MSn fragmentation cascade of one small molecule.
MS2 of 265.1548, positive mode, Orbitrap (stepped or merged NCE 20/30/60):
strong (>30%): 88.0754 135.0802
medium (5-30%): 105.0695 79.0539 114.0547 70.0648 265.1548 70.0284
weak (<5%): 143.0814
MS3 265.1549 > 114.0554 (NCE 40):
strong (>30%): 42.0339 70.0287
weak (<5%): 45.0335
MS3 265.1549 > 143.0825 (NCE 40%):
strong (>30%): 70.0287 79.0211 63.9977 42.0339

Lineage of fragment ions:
C14H21N2O3+ -(C9H13NO)-> C5H8NO2+
C14H21N2O3+ -(C8H10O)-> C6H11N2O2+
{"adduct": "[M+H]+", "formula": "C14H20N2O3", "smiles": "C1CN(C(=O)NCc2cc(C)cc(OC)c2)CCO1"}
